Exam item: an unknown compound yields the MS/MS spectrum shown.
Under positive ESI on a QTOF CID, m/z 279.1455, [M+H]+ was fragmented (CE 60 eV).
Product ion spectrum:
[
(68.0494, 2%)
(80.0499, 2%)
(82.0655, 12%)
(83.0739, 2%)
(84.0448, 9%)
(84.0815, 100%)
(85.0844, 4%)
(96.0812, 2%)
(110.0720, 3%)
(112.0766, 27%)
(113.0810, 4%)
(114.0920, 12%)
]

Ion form [M+H]+; neutral M computed as 279.1455 - 1.0073 = 278.1382.
Tolerance 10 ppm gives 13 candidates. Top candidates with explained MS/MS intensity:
C13H18N4O3 +1.2 ppm, 98%
C10H19FN4O4 -2.9 ppm, 98%
C8H19ClN8O +4.3 ppm, 98%
Parsimony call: C13H18N4O3 (+1.2 ppm, RDBE 7) beats C10H19FN4O4, which covers the fragments equally but needs more heteroatom kinds.
Observed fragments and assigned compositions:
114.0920 C6H12NO+, loss of C7H7N3O2
112.0766 C6H10NO+, loss of C7H9N3O2
84.0815 C5H10N+, loss of C8H9N3O3; tetrahydropyridinium (piperidine type)
84.0448 C4H6NO+, loss of C9H13N3O2
82.0655 C5H8N+, loss of C8H11N3O3
Substructure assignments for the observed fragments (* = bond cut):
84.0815 *C1CCCCN1*
82.0655 *C1CCCCN1*
The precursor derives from 1-[2-(4-cyclopropyl-1H-1,2,3-triazol-1-yl)acetyl]piperidine-2-carboxylic acid (C13H18N4O3), SMILES c1(C2CC2)cn(CC(=O)N2CCCCC2C(=O)O)nn1.
